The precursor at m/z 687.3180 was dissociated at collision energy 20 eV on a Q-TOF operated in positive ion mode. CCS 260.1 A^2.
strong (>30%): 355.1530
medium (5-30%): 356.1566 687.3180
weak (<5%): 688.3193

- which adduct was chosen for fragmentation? [2M+Na]+
- Neutral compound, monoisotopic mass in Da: 332.1637
- MolecularFormula: C20H20N4O
- Assign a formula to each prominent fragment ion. 355.1530 C20H20N4NaO+
